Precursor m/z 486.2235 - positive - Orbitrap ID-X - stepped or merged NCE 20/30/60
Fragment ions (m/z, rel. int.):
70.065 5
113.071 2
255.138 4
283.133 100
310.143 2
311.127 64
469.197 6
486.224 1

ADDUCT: [M+H]+
NEUTRAL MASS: 485.2162
CANDIDATE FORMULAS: C25H31N3O7 (0.0 ppm), C26H35N3O2S2 (-1.7 ppm), C23H37Cl2N5S (+3.2 ppm); 105 CHNOPSFCl formulas within 5 ppm
FORMULA: C25H31N3O7
PRECURSOR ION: C25H32N3O7+
FRAGMENTS: 469.197 C25H29N2O7+, 311.127 C19H19O4+, 283.133 C18H19O3+, 255.138 C17H19O2+, 70.065 C4H8N+
CLASS: Phenylpropanoids and polyketides / Coumarins and derivatives
SMILES: Cc1c(CC(=O)NC(CCCNC(N)=O)C(=O)O)c(=O)oc2c(C)c3occ(C(C)(C)C)c3cc12
NAME: EiM07-29236
